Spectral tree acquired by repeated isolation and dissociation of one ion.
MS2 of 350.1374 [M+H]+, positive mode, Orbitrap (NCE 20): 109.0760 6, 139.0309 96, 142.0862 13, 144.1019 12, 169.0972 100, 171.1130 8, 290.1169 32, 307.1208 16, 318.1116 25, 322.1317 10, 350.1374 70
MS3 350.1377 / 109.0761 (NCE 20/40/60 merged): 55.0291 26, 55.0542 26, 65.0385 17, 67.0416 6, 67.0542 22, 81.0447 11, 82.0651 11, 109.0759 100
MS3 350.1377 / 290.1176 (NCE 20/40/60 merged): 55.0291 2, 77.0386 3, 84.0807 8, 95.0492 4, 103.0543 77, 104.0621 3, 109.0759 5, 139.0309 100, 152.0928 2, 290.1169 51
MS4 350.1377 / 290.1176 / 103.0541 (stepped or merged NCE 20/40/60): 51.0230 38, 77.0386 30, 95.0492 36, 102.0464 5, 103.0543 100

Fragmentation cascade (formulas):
C16H21ClN5O2+, minus C2H4O2 gives C14H17ClN5+, minus C6H10ClN5 gives C8H7+
Q: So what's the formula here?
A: C16H20ClN5O2
Q: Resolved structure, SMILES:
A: COC(=O)C1CCN(c2nnnn2CCc2ccc(Cl)cc2)CC1
